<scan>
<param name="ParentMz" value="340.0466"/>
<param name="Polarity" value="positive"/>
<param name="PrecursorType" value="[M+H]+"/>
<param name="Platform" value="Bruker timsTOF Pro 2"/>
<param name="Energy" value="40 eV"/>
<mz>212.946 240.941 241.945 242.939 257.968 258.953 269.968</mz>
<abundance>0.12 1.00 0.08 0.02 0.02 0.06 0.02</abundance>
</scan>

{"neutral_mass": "339.0383", "formula": "C14H15BrFN3O", "fragments": "240.941 C8H3BrFN2O+; 212.946 C7H3BrFN2+", "rdbe": "8", "smiles": "CC1CCN(C(=O)c2nc3ccc(Br)cn3c2F)C1C", "name": "1-{6-bromo-3-fluoroimidazo[1,2-a]pyridine-2-carbonyl}-2,3-dimethylpyrrolidine"}
